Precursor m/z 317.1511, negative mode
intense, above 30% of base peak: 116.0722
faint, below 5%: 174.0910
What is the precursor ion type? [M-H]-
Determine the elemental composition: C17H22N2O4
Annotate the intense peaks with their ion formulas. 174.0910 C11H12NO-, 116.0722 C5H10NO2-
Output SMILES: CCN(CCC(=O)O)C(=O)Cc1ccc(N2CCCC2=O)cc1
Which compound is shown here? 3-{N-ethyl-2-[4-(2-oxopyrrolidin-1-yl)phenyl]acetamido}propanoic acid
Instrument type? Bruker timsTOF Pro 2
Which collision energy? stepped 20/40/60 eV
CCS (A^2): 186.3
